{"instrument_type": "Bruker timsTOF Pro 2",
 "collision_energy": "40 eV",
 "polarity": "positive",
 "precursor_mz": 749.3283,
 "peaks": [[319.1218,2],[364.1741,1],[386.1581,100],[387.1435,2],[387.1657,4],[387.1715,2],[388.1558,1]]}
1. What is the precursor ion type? [2M+Na]+
2. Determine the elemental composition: C20H21N5O2
3. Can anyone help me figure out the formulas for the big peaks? 386.1581 C20H21N5NaO2+
4. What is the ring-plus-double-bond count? 13
